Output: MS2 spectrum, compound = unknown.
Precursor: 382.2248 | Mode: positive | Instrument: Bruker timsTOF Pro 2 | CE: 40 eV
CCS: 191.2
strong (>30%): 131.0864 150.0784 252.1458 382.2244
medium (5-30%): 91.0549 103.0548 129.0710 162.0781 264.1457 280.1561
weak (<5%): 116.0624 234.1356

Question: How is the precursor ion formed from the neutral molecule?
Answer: [M+H]+
Question: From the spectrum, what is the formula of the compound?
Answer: C21H27N5O2
Question: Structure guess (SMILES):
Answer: CN(CC1(c2ccccc2)CC1)c1ncnc2c1ncn2CC(C)(CO)CO
